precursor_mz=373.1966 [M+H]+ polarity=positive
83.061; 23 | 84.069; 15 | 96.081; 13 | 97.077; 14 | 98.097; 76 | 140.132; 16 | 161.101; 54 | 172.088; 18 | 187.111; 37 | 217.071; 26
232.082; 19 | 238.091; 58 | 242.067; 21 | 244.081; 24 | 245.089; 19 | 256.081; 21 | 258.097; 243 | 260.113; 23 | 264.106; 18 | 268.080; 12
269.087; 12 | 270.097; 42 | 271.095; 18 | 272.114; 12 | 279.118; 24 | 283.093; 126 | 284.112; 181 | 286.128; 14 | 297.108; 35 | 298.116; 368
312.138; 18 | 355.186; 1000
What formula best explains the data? C16H23F3N6O
Label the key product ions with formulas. 355.186 C16H22F3N6+, 284.112 C12H13F3N5+, 258.097 C10H11F3N5+
What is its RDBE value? 7
Propose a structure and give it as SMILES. Cc1c(N2CCN(CC(C)(C)O)CC2)nn2c(C(F)(F)F)nnc2c1C
MS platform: Bruker timsTOF Pro 2
Energy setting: 40 eV
Collision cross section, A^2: 188.1
